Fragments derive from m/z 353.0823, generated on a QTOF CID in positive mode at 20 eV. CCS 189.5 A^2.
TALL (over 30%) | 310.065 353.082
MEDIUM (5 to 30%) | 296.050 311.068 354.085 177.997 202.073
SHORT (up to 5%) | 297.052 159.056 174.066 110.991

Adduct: [M+H]+
exact_mass_neutral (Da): 352.0742
Identify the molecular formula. C16H12N6O2S
Which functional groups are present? amide; benzene ring; thiophene
Molecule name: N-[3-(1-methyl-1H-1,2,3,4-tetrazol-5-yl)phenyl]-5-(thiophen-2-yl)-1,2-oxazole-3-carboxamide
Molecular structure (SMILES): Cn1nnnc1-c1cccc(NC(=O)c2cc(-c3cccs3)on2)c1
